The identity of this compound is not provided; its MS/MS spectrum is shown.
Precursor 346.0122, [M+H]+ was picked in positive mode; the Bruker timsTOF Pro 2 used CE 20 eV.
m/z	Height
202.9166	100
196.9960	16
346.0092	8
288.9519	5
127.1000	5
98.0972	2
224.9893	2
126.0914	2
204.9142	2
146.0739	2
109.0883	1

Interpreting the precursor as [M+H]+ gives M = 346.0122 - 1.0073, i.e. 345.0049 Da.
The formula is C13H16BrNO3S (+4.3 ppm, RDBE 6).
Fragment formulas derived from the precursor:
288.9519 C10H10BrO3S+, loss of C3H7N
202.9166 C6H4BrOS+, loss of C7H13NO2
127.1000 C7H13NO+, loss of C6H4BrO2S
Result: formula C13H16BrNO3S, SMILES CC(C)(C(=O)NC1CC1)S(=O)(=O)c1ccc(Br)cc1
